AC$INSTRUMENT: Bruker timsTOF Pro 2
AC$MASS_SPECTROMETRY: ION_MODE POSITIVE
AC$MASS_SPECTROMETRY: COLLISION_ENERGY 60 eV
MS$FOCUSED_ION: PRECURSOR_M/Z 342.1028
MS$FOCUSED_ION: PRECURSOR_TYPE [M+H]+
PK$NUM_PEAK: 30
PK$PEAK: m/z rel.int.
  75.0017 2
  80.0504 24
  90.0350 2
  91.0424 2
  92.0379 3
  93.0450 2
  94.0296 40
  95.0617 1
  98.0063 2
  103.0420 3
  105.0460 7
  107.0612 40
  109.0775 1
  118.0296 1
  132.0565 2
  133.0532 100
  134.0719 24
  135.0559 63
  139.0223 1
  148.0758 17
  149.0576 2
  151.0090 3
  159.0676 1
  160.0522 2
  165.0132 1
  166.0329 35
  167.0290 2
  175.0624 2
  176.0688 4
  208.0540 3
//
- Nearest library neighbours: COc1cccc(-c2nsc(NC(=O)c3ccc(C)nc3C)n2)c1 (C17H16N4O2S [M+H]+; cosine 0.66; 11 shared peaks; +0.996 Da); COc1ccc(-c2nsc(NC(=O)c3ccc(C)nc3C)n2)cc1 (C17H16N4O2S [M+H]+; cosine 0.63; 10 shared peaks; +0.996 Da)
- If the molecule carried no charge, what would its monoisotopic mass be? 341.0946
- Formula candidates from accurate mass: C16H15N5O2S (+2.6 ppm), C8H19F4N5OS2 (-3.5 ppm), C13H19ClF3N3S (+4.4 ppm), C8H20ClN9S2 (-4.8 ppm), C12H21Cl2F4NO (+5.5 ppm); 81 CHNOPSFCl formulas within 10 ppm
- What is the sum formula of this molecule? C16H15N5O2S
- Proposed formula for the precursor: C16H16N5O2S+
- Connectivity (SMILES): c1(-c2ccc(OC)cc2)nsc(NC(=O)c2cnc(C)nc2C)n1
